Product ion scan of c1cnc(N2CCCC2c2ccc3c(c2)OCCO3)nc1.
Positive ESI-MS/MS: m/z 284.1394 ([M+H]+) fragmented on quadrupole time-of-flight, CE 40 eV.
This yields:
79.0296 2
105.0706 3
108.0562 6
115.0547 5
117.0707 12
118.0422 4
133.0646 11
145.0652 6
146.0719 7
148.0873 100
149.0735 13
174.0680 17
189.0918 28
Collision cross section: 161.4
